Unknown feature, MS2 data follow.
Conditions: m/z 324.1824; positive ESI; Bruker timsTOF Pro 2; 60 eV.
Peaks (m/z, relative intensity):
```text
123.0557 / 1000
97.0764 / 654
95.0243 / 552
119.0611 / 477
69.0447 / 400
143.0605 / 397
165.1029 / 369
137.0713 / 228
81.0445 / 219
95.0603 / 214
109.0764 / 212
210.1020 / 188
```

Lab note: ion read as [M+H]+, so M = 324.1824 - 1.0073 = 323.1751 Da.
10 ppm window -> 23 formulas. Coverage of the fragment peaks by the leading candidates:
C18H21N5O +1.6 ppm, 100%
C15H22FN5O2 -1.9 ppm, 96%
C16H26N3O2P -3.5 ppm, 96%
The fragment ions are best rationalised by C18H21N5O (delta +1.6 ppm, RDBE 11).
Top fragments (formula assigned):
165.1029 C9H13N2O+, loss of C9H9N3
143.0605 C9H7N2+, loss of C9H15N3O
137.0713 C7H9N2O+, loss of C11H13N3
123.0557 C6H7N2O+, loss of C12H15N3
119.0611 C7H7N2+, loss of C11H15N3O
97.0764 C5H9N2+, loss of C13H13N3O
95.0243 C4H3N2O+, loss of C14H19N3
81.0445 C4H5N2+, loss of C14H17N3O
69.0447 C3H5N2+, loss of C15H17N3O
Each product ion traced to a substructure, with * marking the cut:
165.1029 *C1CCOC1c1nccn1CC
143.0605 *c1ncnc2c(C)cccc12
123.0557 *OC(*)c1nccn1CC
97.0764 *c1nccn1CC
Hence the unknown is CCn1ccnc1C1OCCC1Nc1ncnc2c(C)cccc12, corresponding to C18H21N5O.
